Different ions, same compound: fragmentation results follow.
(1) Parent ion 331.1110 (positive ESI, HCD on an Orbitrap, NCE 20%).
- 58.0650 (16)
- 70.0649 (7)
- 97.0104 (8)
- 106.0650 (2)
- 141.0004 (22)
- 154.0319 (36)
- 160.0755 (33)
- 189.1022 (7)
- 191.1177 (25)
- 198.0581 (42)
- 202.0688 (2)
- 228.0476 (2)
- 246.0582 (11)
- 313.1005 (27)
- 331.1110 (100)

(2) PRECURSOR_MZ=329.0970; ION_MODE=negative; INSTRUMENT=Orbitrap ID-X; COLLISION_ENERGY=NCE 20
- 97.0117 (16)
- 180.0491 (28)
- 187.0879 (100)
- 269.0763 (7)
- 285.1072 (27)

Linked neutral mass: 330.1037 from 331.1110 as [M+H]+, 330.1043 from 329.0970 as [M-H]-
{"formula": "C17H18N2O3S", "fragments": "from the [M+H]+ precursor, 313.1005 C17H17N2O2S+, 198.0581 C9H12NO2S+, 191.1177 C11H15N2O+, 160.0755 C10H10NO+, 154.0319 C7H8NOS+", "smiles": "C1(=O)C(N(C)Cc2ccsc2C(=O)O)CCN1c1ccccc1"}
